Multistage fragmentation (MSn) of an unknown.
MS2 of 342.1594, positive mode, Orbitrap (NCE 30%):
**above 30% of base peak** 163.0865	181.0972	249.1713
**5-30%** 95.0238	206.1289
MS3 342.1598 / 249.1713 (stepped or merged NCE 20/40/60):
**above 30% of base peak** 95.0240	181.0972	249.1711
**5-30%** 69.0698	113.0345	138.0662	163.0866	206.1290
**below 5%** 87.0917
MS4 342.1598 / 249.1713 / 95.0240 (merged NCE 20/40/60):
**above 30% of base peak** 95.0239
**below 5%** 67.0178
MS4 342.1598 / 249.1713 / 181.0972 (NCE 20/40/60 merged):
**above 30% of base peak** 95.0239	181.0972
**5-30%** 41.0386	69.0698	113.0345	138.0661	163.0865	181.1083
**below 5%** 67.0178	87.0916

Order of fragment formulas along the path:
C14H24N5O3S+, minus CH3NO2S gives C13H21N4O+, minus C9H18N2 gives C4H3N2O+
ADDUCT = [M+H]+
FORMULA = C14H23N5O3S
SMILES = CNS(=O)(=O)N1CCN(C(=O)c2ccn(C3CCCC3)n2)CC1
